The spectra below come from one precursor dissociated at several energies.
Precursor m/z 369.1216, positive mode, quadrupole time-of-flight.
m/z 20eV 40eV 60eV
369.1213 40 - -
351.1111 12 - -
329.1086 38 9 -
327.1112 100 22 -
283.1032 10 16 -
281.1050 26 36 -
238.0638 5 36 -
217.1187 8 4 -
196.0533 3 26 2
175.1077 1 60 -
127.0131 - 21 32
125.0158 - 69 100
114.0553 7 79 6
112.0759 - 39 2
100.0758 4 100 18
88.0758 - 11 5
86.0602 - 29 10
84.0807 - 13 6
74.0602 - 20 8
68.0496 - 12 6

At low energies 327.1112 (C15H20ClN2O4+) dominates the spectrum; 125.0158 (C7H6Cl+) does so at high energies.
- Which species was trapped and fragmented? [M+H]+
- So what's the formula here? C17H21ClN2O5
- SMILES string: CC(=O)N(CC(=O)O)CC1CN(C(=O)Cc2cccc(Cl)c2)CCO1
